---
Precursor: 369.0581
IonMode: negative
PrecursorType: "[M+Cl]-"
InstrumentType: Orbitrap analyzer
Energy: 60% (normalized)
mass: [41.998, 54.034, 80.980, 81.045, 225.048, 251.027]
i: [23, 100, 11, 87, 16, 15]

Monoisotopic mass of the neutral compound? 334.0888. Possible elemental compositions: C18H14N4OS (-0.4 ppm), C7H14ClF3N8O2 (+2.0 ppm), C14H17ClF2N2O3 (-2.6 ppm), C9H20ClFN4O4S (+2.7 ppm); 43 CHNOPSFCl formulas within 5 ppm. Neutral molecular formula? C18H14N4OS. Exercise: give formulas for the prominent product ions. 81.045 C4H5N2-, 41.998 CNO-. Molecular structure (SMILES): Cn1nccc1C(=O)Nc1ccc(-c2nc3ccccc3s2)cc1.
